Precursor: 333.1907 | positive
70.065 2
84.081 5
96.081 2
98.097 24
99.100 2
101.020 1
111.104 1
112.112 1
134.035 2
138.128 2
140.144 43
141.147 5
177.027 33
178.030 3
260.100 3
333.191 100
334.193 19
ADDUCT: [M+H]+
NEUTRAL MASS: 332.1824
FORMULA: C15H23F3N4O
PRECURSOR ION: C15H24F3N4O+
FRAGMENTS: 177.027 C6H4F3N2O+, 140.144 C9H18N+, 98.097 C6H12N+
SMILES: O=C(NC1CCN(CCCC)CC1)c1cn(C)nc1C(F)(F)F
INSTRUMENT: Bruker timsTOF Pro 2
COLLISION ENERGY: 20/40/60 eV combined
CCS: 176.4
